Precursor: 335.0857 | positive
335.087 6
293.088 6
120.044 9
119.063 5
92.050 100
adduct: [M+H-NH3]+
candidate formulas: C19H14F5N (+0.9 ppm), C14H12F3N7O (-1.6 ppm), C19H17N3O2S (+2.3 ppm), C24H14FNO (-2.8 ppm), C11H24F2NO5PS (-8.9 ppm); 95 CHNOPSFCl formulas within 10 ppm
formula: C19H17N3O2S
fragments: 120.044 C7H6NO+; 92.050 C6H6N+
groups: amide, benzene ring, pyridine, thiophene
smiles: Cc1cccc(C(=O)Nc2sc(C)c(-c3ccccc3)c2C(N)=O)n1
instrument: Bruker timsTOF Pro 2
collision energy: 40 eV
ccs: 184.4
